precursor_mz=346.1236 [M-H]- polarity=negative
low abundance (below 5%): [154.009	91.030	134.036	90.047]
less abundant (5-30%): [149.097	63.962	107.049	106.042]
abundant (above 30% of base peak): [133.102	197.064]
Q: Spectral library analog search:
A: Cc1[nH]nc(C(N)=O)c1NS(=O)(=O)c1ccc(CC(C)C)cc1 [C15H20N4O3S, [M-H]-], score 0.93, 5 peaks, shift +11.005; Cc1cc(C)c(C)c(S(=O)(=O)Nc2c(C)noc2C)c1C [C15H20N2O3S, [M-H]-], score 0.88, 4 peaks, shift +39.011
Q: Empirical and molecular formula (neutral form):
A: C17H21N3O3S
Q: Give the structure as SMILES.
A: CC(=O)Nc1ncccc1NS(=O)(=O)c1ccc(CC(C)C)cc1
Q: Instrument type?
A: Bruker timsTOF Pro 2
Q: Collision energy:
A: 60 eV
Q: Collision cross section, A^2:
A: 185.6
